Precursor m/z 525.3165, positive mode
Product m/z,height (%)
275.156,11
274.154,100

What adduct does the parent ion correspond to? [2M+Na]+
MolecularFormula: C13H21N3O2
Product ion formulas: 274.154 C13H21N3NaO2+
What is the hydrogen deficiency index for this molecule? 5
MS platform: Bruker timsTOF Pro 2
Energy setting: 20 eV
CCS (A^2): 238.4
